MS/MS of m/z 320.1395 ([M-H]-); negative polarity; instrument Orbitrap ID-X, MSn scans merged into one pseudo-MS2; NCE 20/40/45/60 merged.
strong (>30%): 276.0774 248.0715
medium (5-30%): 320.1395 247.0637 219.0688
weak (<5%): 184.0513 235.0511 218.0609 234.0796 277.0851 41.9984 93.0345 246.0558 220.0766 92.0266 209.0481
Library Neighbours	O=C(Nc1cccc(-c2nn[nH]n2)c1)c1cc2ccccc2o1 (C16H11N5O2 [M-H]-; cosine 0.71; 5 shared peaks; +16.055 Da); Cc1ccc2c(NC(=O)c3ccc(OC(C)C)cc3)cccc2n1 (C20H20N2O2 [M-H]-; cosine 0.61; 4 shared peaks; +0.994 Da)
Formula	C19H19N3O2
Fragments	276.0774 C16H10N3O2-, 219.0688 C15H9NO-, 184.0513 C10H6N3O-
Diagnostic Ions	41.9984 = cyanate
Smiles	CC(C)Oc1ccc(C(=O)Nc2cccc(-c3ccn[nH]3)c2)cc1
